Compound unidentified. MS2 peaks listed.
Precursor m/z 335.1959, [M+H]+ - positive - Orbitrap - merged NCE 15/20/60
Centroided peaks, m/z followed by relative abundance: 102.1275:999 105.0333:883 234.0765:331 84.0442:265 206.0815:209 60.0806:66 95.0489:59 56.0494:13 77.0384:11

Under [M+H]+, neutral M equals 335.1959 - 1.0073 = 334.1886 Da.
12 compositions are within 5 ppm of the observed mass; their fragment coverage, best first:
C18H26N2O4 -1.9 ppm, 100%
C16H28F2N2OS -1.2 ppm, 69%
C11H26N8O2S -3.9 ppm, 69%
Top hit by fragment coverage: C18H26N2O4 [-1.9 ppm, RDBE 7]
My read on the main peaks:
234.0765 C12H12NO4+, loss of C6H15N
206.0815 C11H12NO3+, loss of C7H15NO
105.0333 C7H5O+, loss of C11H22N2O3; benzoyl
102.1275 C6H16N+, loss of C12H11NO4
84.0442 C4H6NO+, loss of C14H21NO3
Identified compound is proglumide; C18H26N2O4; CCCN(CCC)C(=O)C(CCC(=O)O)NC(=O)c1ccccc1
Into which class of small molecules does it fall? Carboxylic acids and derivatives / Amino acids, peptides, and analogues
